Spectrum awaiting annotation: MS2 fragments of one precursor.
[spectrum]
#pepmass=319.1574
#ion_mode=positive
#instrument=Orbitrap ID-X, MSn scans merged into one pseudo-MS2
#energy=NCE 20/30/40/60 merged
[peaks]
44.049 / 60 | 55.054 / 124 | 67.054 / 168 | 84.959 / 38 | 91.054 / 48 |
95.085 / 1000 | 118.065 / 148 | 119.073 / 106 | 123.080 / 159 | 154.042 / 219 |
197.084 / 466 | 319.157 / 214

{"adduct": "[M+H]+", "neutral_mass": "318.1499", "precursor_ion": "C18H24ClN2O+", "fragments": "197.084 C10H14ClN2+; 154.042 C8H9ClN+; 95.085 C7H11+", "formula": "C18H23ClN2O", "rdbe": "8", "groups": "amide, aniline nitrogen, benzene ring, piperazine, aryl chloride", "smiles": "O=C(C1CC2CCC1C2)N1CCN(c2cccc(Cl)c2)CC1"}
